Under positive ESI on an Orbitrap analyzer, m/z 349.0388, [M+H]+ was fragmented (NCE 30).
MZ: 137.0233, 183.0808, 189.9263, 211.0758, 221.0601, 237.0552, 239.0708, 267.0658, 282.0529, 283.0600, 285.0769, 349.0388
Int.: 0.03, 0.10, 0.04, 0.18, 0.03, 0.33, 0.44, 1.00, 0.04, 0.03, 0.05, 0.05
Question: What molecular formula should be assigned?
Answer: C16H12O7S
Question: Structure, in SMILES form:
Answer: COc1ccc(-c2coc3cc(O)ccc3c2=O)cc1S(=O)(=O)O
